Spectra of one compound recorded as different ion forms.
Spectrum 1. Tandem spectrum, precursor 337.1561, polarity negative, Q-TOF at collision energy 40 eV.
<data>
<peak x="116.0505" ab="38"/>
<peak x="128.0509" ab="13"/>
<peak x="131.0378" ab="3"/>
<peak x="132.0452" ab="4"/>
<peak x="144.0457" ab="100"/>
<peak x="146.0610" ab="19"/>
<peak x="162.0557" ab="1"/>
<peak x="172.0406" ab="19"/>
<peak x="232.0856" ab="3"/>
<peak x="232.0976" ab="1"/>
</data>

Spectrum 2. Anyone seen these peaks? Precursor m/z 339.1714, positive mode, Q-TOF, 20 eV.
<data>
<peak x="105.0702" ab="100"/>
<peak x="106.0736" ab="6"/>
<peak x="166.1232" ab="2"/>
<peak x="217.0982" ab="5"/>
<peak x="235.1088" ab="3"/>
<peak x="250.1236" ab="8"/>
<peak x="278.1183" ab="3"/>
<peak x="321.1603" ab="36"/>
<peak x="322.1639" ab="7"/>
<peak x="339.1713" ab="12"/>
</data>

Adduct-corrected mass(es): 338.1634 from 337.1561 as [M-H]-, 338.1641 from 339.1714 as [M+H]+.
1. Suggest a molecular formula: C20H22N2O3
2. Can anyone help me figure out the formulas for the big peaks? from the [M+H]+ precursor, 321.1603 C20H21N2O2+, 278.1183 C18H16NO2+, 250.1236 C17H16NO+, 217.0982 C12H13N2O2+, 105.0702 C8H9+
3. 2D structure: Cc1ccc(CN(CCO)C(=O)CC2C(=O)Nc3ccccc32)cc1
4. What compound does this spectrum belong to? N-(2-hydroxyethyl)-N-[(4-methylphenyl)methyl]-2-(2-oxo-2,3-dihydro-1H-indol-3-yl)acetamide
